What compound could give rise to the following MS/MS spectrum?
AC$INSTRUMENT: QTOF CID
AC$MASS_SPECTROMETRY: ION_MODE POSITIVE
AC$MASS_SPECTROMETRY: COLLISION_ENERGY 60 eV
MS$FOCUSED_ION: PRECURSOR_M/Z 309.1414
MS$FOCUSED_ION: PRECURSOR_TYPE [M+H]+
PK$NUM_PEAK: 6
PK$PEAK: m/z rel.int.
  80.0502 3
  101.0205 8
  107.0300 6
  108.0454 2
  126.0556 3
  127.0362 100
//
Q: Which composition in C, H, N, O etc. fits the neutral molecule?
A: C16H18F2N2O2
Q: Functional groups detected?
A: alcohol, tertiary amine, benzene ring, aryl fluoride
Q: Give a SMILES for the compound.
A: c1(F)cc(F)cc(C(C)CN2CC(c3cc(CO)on3)C2)c1
